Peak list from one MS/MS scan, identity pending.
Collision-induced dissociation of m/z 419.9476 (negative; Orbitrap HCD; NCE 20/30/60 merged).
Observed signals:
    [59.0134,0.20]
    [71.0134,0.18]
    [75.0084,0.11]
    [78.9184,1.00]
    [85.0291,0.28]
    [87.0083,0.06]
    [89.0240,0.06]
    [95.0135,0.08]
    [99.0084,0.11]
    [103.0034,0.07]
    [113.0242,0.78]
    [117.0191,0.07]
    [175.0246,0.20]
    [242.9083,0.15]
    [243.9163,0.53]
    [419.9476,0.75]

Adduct [M-H]- -> M = 419.9476 + 1.0073 = 420.9549 Da
Allowing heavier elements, C14H13BrClNO7 fits at -3.6 ppm (RDBE 8).
Explained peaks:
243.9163 C8H4BrClNO-, loss of an anhydro-hexuronic acid (C6H8O6)
113.0242 C5H5O3-, loss of C9H7BrClNO4; hexuronic-acid or hexose ring fragment
85.0291 C4H5O2-, loss of C10H7BrClNO5
78.9184 Br-, loss of C14H12ClNO7; bromide
59.0134 C2H3O2-, loss of C12H9BrClNO5; acetate or sugar cross-ring ion
What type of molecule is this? Carbohydrates and carbohydrate conjugates
Our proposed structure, O=C(O)C1OC(Oc2c[nH]c3ccc(Br)c(Cl)c23)C(O)C(O)C1O, matches the formula C14H13BrClNO7.
